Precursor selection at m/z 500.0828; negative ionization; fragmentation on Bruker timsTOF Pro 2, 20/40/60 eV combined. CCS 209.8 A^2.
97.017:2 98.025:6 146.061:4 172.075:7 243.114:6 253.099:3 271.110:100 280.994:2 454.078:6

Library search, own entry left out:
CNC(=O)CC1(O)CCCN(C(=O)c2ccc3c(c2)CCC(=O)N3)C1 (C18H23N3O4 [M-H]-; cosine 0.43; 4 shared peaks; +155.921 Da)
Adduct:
[M+HCOO]-
What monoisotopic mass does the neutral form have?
455.0845
Formula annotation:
C22H22BrN3O3
Identify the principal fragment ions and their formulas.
271.110 C15H15N2O3-, 243.114 C14H15N2O2-, 172.075 C11H10NO-
Structure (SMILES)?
c1(C(C)NC(=O)C2CC(=O)N(c3ccccc3Br)C2)ccc2c(c1)CCC(=O)N2
